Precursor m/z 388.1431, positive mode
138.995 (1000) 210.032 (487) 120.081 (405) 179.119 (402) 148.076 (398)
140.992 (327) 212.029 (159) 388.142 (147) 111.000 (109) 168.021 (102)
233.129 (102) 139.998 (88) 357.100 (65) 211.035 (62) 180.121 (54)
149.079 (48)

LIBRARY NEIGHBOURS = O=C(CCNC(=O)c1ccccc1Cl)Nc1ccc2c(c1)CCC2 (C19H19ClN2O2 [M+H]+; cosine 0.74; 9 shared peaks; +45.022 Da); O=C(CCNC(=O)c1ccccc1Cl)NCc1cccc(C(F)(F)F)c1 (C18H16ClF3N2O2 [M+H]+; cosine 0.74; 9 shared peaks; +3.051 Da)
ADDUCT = [M+H]+
NEUTRAL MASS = 387.1350
CANDIDATE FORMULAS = C20H22ClN3O3 (+2.2 ppm), C11H27ClN7O2PS (-3.8 ppm), C15H28ClF2N3S2 (-5.9 ppm), C12H19FN9O3P (+6.6 ppm), C12H23ClFN5O6 (+9.6 ppm); 109 CHNOPSFCl formulas within 10 ppm
FORMULA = C20H22ClN3O3
SMILES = CNC(=O)c1ccc(CN(C)C(=O)CCNC(=O)c2ccccc2Cl)cc1
INSTRUMENT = Bruker timsTOF Pro 2
COLLISION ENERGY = stepped 20/40/60 eV
CCS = 180.8
